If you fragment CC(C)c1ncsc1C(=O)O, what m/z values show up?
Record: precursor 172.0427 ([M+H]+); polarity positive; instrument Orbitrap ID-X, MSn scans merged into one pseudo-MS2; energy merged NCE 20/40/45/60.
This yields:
tall [30-100%]: 112.022 [C5H6NS+] / 172.043 [C7H10NO2S+] / 128.053 [C6H10NS+] / 156.011 [C6H6NO2S+] / 44.979
medium [5-30%]: 85.011 / 113.029 [C5H7NS+] / 138.001 [C6H4NOS+]
